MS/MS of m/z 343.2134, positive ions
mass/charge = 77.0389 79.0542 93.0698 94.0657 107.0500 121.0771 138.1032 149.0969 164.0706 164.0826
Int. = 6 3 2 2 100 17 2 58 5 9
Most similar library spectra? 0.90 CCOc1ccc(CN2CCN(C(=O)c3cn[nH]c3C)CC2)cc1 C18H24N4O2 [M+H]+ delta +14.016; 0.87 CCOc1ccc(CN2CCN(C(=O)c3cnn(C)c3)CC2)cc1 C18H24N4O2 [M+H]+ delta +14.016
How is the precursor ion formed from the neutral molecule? [M+H]+
State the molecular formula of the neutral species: C19H26N4O2
Product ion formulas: 164.0826 C8H10N3O+, 164.0706 C9H10NO2+, 149.0969 C10H13O+, 121.0771 C7H9N2+, 107.0500 C7H7O+, 79.0542 C6H7+, 77.0389 C6H5+
Identify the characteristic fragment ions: 77.0389 = phenyl
Molecular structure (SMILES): CC(C)Oc1cccc(CN(C)C(=O)NC2CCc3[nH]ncc3C2)c1
Instrument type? Bruker timsTOF Pro 2
Collision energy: 40 eV
CCS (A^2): 176.3
